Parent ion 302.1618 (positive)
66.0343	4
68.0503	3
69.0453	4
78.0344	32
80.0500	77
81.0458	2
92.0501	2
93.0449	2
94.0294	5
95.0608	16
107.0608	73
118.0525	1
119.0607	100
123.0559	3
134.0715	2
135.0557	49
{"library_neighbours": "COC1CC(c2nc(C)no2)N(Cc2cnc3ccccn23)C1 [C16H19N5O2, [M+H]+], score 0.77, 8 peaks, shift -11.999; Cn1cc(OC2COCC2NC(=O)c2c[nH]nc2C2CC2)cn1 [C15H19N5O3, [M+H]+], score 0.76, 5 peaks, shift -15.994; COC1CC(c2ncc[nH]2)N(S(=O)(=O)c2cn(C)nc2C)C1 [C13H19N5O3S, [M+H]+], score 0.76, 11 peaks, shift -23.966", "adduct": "[M+H]+", "formula": "C15H19N5O2", "fragments": "135.0557 C7H7N2O+, 119.0607 C7H7N2+, 107.0608 C6H7N2+, 95.0608 C5H7N2+, 94.0294 C5H4NO+, 80.0500 C5H6N+, 78.0344 C5H4N+, 69.0453 C3H5N2+", "smiles": "COC1CC(c2ncc[nH]2)N(C(=O)c2cnc(C)nc2C)C1", "instrument": "Bruker timsTOF Pro 2", "collision_energy": "60 eV"}
